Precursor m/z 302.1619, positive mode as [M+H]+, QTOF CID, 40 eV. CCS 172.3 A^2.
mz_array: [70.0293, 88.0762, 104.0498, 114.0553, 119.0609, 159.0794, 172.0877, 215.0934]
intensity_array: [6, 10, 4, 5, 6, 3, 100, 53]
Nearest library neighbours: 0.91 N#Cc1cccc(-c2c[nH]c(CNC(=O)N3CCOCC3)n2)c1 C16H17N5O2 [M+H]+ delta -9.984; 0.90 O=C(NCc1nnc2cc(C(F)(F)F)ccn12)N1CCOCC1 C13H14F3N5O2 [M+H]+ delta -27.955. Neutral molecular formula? C15H19N5O2. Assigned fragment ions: 215.0934 C11H11N4O+; 172.0877 C10H10N3+; 114.0553 C5H8NO2+; 88.0762 C4H10NO+; 70.0293 C3H4NO+. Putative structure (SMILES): O=C(NCCc1nc(-c2ccccc2)n[nH]1)N1CCOCC1.
